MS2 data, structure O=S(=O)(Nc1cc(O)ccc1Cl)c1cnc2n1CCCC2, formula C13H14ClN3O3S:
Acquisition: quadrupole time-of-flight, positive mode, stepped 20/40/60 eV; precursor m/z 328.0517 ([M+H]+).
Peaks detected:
BEGIN PEAKS
m/z 328.053 I 1.00
m/z 185.039 I 0.05
m/z 143.014 I 0.16
m/z 137.072 I 0.03
m/z 122.085 I 0.85
m/z 121.077 I 0.05
m/z 82.066 I 0.11
END PEAKS
Ion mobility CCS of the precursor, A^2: 167.8
